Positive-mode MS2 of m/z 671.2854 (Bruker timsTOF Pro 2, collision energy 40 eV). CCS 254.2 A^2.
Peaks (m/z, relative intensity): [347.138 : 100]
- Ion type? [2M+Na]+
- Mass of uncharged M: 324.1474
- Provide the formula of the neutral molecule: C19H20N2O3
- Which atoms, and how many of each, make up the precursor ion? C38H40N4NaO6+
